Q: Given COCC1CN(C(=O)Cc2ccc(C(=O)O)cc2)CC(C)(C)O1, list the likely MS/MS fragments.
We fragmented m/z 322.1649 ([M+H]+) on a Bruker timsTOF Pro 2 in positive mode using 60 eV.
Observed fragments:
strong (>30%): 107.0496 [C7H7O+] 135.0446 [C8H7O2+]
medium (5-30%): 77.0387 [C6H5+] 84.0807 [C5H10N+]
weak (<5%): 79.0548 [C6H7+]
